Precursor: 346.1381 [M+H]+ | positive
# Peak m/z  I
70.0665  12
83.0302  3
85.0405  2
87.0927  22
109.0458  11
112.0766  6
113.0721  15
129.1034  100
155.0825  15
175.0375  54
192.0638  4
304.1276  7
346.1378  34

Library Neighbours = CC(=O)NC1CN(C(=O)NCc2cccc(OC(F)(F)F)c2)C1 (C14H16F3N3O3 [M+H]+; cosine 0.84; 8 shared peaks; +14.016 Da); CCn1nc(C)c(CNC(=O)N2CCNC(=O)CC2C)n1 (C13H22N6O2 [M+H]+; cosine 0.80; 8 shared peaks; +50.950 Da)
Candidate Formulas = C10H16FN9O4 (-0.3 ppm), C15H18F3N3O3 (+2.3 ppm), C13H20F5N3S (+2.9 ppm), C8H15F4N9O2 (+6.8 ppm), C13H18ClF2N7 (+8.1 ppm); 66 CHNOPSFCl formulas within 10 ppm
Formula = C15H18F3N3O3
Precursor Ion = C15H19F3N3O3+
Fragments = 304.1276 C13H17F3N3O2+, 192.0638 C8H9F3NO+, 175.0375 C8H6F3O+, 129.1034 C6H13N2O+, 113.0721 C5H9N2O+, 112.0766 C6H10NO+, 87.0927 C4H11N2+, 70.0665 C4H8N+
Neutral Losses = C2H2O (ketene) to 304.1276
Smiles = CC(=O)N1CCC(NC(=O)NCc2cccc(OC(F)(F)F)c2)C1
Name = 3-[(3R)-1-acetylpyrrolidin-3-yl]-1-{[3-(trifluoromethoxy)phenyl]methyl}urea
Instrument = Bruker timsTOF Pro 2
Collision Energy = stepped 20/40/60 eV
Ccs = 171.0
